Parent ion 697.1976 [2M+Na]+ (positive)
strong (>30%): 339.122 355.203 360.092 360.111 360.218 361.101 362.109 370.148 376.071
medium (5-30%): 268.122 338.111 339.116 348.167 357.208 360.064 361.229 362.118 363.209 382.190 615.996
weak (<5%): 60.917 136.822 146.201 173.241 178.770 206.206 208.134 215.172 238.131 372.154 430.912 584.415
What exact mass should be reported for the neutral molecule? 337.1038
What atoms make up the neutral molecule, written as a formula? C16H14F3N3O2
Equivalents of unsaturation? 10
Instrument: Bruker timsTOF Pro 2
Energy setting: 20 eV
Collision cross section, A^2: 254.5
